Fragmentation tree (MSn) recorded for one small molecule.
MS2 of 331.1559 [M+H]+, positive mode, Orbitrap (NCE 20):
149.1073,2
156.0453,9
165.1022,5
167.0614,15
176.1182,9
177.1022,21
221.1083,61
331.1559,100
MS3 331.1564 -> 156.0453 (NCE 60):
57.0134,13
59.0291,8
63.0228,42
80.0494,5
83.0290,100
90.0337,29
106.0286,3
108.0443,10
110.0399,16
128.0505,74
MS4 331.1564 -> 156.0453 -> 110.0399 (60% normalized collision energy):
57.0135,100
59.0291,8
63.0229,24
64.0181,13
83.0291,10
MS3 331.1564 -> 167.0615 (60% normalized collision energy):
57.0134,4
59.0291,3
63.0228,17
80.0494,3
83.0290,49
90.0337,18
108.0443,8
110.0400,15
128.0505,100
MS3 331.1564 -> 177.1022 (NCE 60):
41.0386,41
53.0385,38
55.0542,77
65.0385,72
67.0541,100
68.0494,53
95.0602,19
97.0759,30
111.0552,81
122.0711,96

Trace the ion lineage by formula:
C17H20FN4O2+ -(C9H12N2O)-> C8H8FN2O+
C17H20FN4O2+ -(C7H7FN2O)-> C10H13N2O+
Q: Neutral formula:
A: C17H19FN4O2
Q: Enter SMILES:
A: Cc1ccc(OCC2CCN(C(=O)c3cc(C)c(F)cn3)C2)nn1
